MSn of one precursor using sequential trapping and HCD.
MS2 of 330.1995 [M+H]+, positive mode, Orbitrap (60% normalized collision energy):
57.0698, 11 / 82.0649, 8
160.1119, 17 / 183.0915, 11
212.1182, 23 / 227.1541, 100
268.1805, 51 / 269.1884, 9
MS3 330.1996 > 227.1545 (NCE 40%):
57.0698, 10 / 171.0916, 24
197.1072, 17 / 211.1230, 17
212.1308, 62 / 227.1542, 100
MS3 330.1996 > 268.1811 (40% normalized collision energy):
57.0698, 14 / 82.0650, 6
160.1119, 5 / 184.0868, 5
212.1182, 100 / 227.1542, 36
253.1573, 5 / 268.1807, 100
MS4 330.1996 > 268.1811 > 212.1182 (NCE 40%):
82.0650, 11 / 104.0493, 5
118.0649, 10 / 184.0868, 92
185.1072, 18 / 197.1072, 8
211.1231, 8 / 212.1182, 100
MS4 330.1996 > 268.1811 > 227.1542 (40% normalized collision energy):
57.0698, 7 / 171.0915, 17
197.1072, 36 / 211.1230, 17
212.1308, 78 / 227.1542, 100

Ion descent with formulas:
C19H28N3S+ -(C4H9NS)-> C15H19N2+
C19H28N3S+ -(C2H6S)-> C17H22N3+ -(C4H8)-> C13H14N3+
C19H28N3S+ -(C2H6S)-> C17H22N3+ -(C2H3N)-> C15H19N2+
1. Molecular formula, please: C19H27N3S
2. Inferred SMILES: CCSC1=NC2(CCNCC2)N=C1c1ccc(C(C)(C)C)cc1
